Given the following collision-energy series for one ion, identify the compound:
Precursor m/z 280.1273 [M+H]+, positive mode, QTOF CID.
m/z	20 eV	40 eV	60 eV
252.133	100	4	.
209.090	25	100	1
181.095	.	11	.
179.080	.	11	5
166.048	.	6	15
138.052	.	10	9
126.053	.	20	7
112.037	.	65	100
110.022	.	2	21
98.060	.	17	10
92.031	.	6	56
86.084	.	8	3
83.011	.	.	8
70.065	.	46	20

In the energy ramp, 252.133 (C10H17F3N3O+) starts as the base peak and 112.037 (C3H5F3N+) ends as it.
FRAGMENTS: 252.133 C10H17F3N3O+; 209.090 C8H12F3N2O+; 181.095 C7H12F3N2+; 179.080 C7H10F3N2+; 166.048 C6H7F3NO+; 138.052 C5H7F3N+; 126.053 C4H7F3N+; 112.037 C3H5F3N+
FORMULA: C11H16F3N3O2
SMILES: N1(C2CCN(CC(F)(F)F)C2=O)CCNC(=O)C1C
NAME: 3-methyl-4-[2-oxo-1-(2,2,2-trifluoroethyl)pyrrolidin-3-yl]piperazin-2-one
